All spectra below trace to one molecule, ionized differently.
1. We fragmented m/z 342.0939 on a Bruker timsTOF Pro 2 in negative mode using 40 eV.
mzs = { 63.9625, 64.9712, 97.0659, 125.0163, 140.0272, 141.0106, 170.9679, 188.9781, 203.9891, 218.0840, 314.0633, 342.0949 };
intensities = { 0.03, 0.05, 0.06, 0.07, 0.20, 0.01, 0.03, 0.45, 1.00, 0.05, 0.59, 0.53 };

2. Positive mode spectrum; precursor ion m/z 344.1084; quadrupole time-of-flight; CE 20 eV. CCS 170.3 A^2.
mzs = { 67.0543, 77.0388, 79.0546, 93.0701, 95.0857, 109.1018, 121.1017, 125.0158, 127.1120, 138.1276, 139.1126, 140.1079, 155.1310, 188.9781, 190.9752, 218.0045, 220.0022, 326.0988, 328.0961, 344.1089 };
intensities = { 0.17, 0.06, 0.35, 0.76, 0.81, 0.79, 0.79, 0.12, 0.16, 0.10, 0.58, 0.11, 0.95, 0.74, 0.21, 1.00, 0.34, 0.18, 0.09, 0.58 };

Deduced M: 343.1012 from 342.0939 as [M-H]-, 343.1011 from 344.1084 as [M+H]+.
1. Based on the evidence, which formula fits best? C16H22ClNO3S
2. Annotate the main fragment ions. from the [M-H]- precursor, 314.0633 C14H17ClNO3S-; 203.9891 C7H7ClNO2S-; 188.9781 C7H6ClO2S-; 125.0163 C7H6Cl-; 97.0659 C6H9O-
3. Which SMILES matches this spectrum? Cc1ccc(Cl)cc1S(=O)(=O)NCC1CCOC2(CCC2)C1
